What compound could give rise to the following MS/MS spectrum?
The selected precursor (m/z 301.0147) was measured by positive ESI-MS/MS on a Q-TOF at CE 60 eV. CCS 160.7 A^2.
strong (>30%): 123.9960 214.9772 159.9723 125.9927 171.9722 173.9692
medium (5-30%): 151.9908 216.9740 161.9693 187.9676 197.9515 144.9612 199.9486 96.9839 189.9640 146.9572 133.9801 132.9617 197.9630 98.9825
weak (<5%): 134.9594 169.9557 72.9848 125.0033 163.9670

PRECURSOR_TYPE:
[M+H]+
Assign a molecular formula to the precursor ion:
C12H11Cl2N2O3+
Assign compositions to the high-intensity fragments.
214.9772 C8H5Cl2N2O+, 197.9515 C8H2Cl2NO+
Best-fit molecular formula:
C12H10Cl2N2O3
Anyone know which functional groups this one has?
ester; methoxy; benzene ring; pyrimidine; aryl chloride
Annotation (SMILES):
COC(=O)CCn1cnc2c(Cl)cc(Cl)cc2c1=O
